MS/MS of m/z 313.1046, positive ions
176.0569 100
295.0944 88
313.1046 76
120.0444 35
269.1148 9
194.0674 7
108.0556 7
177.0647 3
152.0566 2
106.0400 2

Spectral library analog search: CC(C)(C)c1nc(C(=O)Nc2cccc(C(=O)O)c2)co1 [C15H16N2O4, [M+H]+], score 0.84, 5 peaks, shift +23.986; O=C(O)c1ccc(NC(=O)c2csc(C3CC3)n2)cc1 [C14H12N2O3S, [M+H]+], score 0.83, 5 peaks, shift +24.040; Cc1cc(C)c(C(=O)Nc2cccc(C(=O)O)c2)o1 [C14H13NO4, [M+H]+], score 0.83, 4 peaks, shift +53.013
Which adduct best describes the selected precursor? [M+H]+
Candidate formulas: C11H21O8P (-0.3 ppm), C14H12N6O3 (+0.8 ppm), C8H17ClF4N4O2 (-0.9 ppm), C11H21FN2O3S2 (-1.4 ppm), C9H13ClN10O (+3.5 ppm); 31 CHNOPSFCl formulas within 5 ppm
Which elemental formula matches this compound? C14H12N6O3
State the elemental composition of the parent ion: C14H13N6O3+
Losses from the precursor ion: H2O (water) to 295.0944, CO2 (carbon dioxide) to 269.1148
Compound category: Pteridines and derivatives
Functional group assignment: carboxylic acid, aniline nitrogen, benzene ring, pyrimidine
Best-matching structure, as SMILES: Nc1nc(=O)c2nc(CNc3ccc(C(=O)O)cc3)cnc2[nH]1
Known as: 4-[(2-amino-4-hydroxypteridin-6-yl)methylamino]benzoic acid
Which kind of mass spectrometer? Orbitrap ID-X
Energy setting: NCE 30%
